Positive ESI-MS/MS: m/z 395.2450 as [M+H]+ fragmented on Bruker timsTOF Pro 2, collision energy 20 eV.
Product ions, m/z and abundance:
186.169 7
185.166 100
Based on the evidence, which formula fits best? C23H30N4O2. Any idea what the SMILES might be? CC1CN(C2CCOCC2)CCN1C(=O)NCc1cccc(-c2cccnc2)c1.
